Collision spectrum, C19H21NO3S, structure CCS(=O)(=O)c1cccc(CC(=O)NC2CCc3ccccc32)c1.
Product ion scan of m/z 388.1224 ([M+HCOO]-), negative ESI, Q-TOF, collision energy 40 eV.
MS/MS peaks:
- MID-SIZE PEAKS (5 to 30%): 93.001 [C2H5O2S-]
- BIG PEAKS (over 30%): 183.048 [C9H11O2S-], 154.010 [C7H6O2S-]
Collision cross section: 187.0
